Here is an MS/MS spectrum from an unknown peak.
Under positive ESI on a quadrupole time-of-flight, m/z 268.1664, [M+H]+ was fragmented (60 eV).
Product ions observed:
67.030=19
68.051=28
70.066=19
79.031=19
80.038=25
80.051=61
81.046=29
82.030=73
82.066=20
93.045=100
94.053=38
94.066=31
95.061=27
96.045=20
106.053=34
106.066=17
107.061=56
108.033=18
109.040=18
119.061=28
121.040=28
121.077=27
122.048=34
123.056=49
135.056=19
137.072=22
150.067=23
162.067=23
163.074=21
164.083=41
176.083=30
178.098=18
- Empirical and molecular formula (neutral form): C13H21N3O3
- Give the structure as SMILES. COCc1nc(OC)cc(N2CCCOC(C)C2)n1
